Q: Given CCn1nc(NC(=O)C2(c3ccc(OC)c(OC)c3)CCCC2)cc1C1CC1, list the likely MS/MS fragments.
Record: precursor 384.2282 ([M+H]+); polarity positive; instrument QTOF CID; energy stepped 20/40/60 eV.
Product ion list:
124.0875 3 C6H10N3+
136.0525 2 C6H6N3O+
149.0603 2 C9H9O2+
151.0760 41 C9H11O2+
152.1189 10 C8H14N3+
164.0837 6 C8H10N3O+
178.0984 6 C9H12N3O+
205.1232 36 C13H17O2+
384.2302 100 C22H30N3O3+
CCS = 197.7
